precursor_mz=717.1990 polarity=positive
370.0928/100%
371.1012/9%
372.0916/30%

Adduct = [2M+Na]+
Formula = C17H18ClN3O3
Instrument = Bruker timsTOF Pro 2
Collision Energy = 20/40/60 eV combined
Ccs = 271.1
